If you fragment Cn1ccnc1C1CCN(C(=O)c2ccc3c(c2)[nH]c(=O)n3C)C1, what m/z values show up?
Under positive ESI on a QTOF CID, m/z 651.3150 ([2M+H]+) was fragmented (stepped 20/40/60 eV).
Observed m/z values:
peaks = {92.0503: 3, 175.0507: 35, 326.1614: 100}
